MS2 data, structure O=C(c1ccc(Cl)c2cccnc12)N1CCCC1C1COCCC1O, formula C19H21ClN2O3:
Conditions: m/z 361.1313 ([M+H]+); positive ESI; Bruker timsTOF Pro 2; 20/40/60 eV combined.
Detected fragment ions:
- strong (over 30%): 162.011,190.006,343.121
- medium (5 to 30%): 70.065,126.034,127.042,154.123,361.132
- weak (up to 5%): 136.113,208.017
Ion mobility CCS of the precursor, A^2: 180.8
